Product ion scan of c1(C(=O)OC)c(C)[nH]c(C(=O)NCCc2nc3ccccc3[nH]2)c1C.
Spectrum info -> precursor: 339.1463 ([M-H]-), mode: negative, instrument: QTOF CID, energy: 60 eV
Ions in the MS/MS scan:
        Peak          m/z    Intensity          ion
           1       92.050            4       C6H6N-
           2       93.058           12       C6H7N-
           3      130.053           29      C8H6N2-
           4      131.061          100      C8H7N2-
           5      137.048            5
           6      143.061           10      C9H7N2-
           7      152.072            6    C8H10NO2-
           8      160.087           10     C9H10N3-
Collision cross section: 183.8
